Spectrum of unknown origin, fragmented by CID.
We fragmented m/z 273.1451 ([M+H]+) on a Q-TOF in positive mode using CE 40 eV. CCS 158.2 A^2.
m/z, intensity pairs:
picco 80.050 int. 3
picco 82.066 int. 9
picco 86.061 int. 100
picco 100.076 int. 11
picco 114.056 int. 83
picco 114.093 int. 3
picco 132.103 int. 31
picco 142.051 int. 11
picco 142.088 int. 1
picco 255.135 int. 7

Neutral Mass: 272.1372
Precursor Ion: C12H21N2O5+
Fragments: 255.135 C12H19N2O4+, 142.051 C6H8NO3+, 132.103 C6H14NO2+, 114.056 C5H8NO2+, 100.076 C5H10NO+, 86.061 C4H8NO+, 82.066 C5H8N+
Neutral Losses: H2O (water) to 255.135
Diagnostic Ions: 100.076 = methylene-morpholinium
Formula: C12H20N2O5
Rdbe: 4
Groups: amide; lactam; alcohol; methoxy; morpholine; pyrrolidine
Name: 4-{2-[(2S,4R)-2-(hydroxymethyl)-4-methoxypyrrolidin-1-yl]-2-oxoethyl}morpholin-3-one
Smiles: COC1CC(CO)N(C(=O)CN2CCOCC2=O)C1
